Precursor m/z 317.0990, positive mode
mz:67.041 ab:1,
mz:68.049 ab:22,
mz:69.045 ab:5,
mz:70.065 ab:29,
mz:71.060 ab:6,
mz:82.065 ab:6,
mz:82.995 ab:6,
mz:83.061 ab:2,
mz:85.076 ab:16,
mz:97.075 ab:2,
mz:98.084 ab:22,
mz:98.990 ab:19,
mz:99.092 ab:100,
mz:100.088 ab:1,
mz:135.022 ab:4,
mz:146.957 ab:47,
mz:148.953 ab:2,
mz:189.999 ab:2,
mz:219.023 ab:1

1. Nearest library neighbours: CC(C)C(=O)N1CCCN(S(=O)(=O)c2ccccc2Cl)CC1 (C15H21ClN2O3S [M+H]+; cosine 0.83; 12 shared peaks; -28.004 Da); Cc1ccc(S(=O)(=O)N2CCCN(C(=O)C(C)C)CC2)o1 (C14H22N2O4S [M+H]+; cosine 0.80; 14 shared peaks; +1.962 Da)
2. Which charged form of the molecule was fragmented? [M+H]+
3. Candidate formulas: C13H20N2O3S2 (+0.6 ppm), C12H23Cl2FN2S (-8.2 ppm), C11H19F3N2OS2 (+8.3 ppm); 65 CHNOPSFCl formulas within 10 ppm
4. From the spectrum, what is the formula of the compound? C13H20N2O3S2
5. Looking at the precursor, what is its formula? C13H21N2O3S2+
6. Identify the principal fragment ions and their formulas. 146.957 C4H3O2S2+; 99.092 C5H11N2+; 70.065 C4H8N+
7. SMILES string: CC(C)C(=O)N1CCCN(S(=O)(=O)c2cccs2)CC1
8. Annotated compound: 2-methyl-1-[4-(thiophene-2-sulfonyl)-1,4-diazepan-1-yl]propan-1-one
9. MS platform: Bruker timsTOF Pro 2
10. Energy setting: 60 eV
11. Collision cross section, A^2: 164.1
